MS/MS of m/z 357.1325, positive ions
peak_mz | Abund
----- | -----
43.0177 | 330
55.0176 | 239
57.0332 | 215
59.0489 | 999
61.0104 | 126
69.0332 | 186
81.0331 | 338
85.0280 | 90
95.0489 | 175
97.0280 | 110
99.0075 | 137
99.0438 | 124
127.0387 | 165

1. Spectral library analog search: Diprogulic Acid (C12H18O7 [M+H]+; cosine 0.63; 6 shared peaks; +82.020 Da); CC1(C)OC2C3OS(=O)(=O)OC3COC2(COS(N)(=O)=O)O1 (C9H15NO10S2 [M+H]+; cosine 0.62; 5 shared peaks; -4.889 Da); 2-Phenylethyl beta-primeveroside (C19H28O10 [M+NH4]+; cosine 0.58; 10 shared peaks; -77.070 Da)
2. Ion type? [M+NH4]+
3. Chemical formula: C12H21NO8S
4. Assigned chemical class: Organoheterocyclic compounds > Dioxolopyrans
5. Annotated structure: CC1(C)OC2COC3(COS(N)(=O)=O)OC(C)(C)OC3C2O1
6. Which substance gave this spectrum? topiramate
7. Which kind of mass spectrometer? Orbitrap ID-X
8. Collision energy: 60% (normalized)
